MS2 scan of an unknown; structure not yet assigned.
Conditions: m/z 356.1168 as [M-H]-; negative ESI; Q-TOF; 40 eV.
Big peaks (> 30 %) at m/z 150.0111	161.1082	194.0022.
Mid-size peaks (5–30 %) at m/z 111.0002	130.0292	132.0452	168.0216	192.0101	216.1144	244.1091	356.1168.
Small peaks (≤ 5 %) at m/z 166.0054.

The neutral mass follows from [M-H]- as 356.1168 + 1.0073 = 357.1241 Da.
Formula: C19H20ClN3O2, -0.9 ppm, RDBE 11 (one of 72 candidates at 10 ppm).
Assign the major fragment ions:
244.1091 C13H14N3O2-, loss of C6H5Cl
216.1144 C12H14N3O-, loss of C7H5ClO
194.0022 C9H5ClNO2-, loss of C10H14N2
161.1082 C10H13N2-, loss of C9H6ClNO2
150.0111 C8H5ClN-, loss of C11H14N2O2
132.0452 C8H6NO-, loss of C11H13ClN2O
111.0002 C6H4Cl-, loss of C13H15N3O2
Fragment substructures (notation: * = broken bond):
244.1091 *C(=O)NCC(=O)Nc1ccccc1N1CCCC1
216.1144 *NCC(=O)Nc1ccccc1N1CCCC1
194.0022 *C(=O)CNC(=O)c1cccc(Cl)c1
161.1082 *Nc1ccccc1N1CCCC1
On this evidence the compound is 2-[(3-chlorophenyl)formamido]-N-[2-(pyrrolidin-1-yl)phenyl]acetamide (C19H20ClN3O2), SMILES O=C(CNC(=O)c1cccc(Cl)c1)Nc1ccccc1N1CCCC1.
